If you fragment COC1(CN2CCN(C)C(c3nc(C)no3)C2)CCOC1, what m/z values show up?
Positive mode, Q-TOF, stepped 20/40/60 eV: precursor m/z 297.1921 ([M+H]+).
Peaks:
m/z, Abund, Annotation
83.0499, 0.03, C5H7O+
83.0611, 0.04, C4H7N2+
97.0767, 0.17, C5H9N2+
98.0847, 0.31, C5H10N2+
111.0927, 0.05, C6H11N2+
113.1079, 0.02, C6H13N2+
181.1343, 0.04, C10H17N2O+
213.1607, 1.00, C11H21N2O2+
297.1928, 0.08, C14H25N4O3+
